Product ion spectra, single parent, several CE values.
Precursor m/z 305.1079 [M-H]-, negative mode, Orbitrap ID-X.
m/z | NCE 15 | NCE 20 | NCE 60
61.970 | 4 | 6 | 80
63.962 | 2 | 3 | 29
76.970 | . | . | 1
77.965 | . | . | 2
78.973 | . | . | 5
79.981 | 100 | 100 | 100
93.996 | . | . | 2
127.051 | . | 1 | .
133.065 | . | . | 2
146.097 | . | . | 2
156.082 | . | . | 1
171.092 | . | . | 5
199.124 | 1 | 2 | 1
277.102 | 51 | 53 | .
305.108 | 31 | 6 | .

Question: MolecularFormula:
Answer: C14H18N4O2S
Question: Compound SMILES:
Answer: NS(=O)(=O)CCc1cn(-c2cccc3c2CCCC3)nn1
